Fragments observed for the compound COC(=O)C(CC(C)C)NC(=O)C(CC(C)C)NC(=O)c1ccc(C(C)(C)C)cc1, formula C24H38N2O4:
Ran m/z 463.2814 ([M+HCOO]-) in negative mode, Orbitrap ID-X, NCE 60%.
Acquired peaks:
176.1067 = 100 <C11H14NO->
41.9979 = 67 <CNO->
44.9976 = 67 <CHO2->
140.0706 = 13 <C7H10NO2->
244.1687 = 8 <C16H22NO->
258.1844 = 7 <C17H24NO->
94.0654 = 7 <C6H8N->
82.0654 = 7 <C5H8N->
